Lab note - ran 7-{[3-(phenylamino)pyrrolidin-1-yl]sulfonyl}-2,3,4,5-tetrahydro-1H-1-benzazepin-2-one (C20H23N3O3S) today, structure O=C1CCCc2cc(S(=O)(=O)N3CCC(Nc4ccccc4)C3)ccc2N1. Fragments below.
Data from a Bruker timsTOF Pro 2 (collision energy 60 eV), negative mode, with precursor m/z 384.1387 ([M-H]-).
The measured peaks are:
116.0521 = 59 "C8H6N-" | 117.0578 = 272 | 131.0370 = 341 "C8H5NO-" | 147.0248 = 84 | 159.0684 = 1000 "C10H9NO-" | 160.0778 = 43 "C10H10NO-" | 175.0595 = 57 | 175.0636 = 54
